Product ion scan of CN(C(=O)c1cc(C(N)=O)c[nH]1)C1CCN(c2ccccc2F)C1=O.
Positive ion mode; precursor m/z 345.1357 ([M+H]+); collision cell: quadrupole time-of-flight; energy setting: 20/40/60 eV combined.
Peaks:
above 30% of base peak: m/z 124.057, 209.108
5-30%: m/z 95.033, 123.062, 131.048, 191.103, 328.110, 345.138
CCS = 262.3
